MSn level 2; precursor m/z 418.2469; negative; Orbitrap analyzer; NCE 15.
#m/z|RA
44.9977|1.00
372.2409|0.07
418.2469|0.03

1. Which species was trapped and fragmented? [M+HCOO]-
2. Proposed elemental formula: C20H31N5O2
3. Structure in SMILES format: CC1CCN(C(=O)N2CC(CNC(=O)C3CC3)C(c3cncn3C)C2)CC1
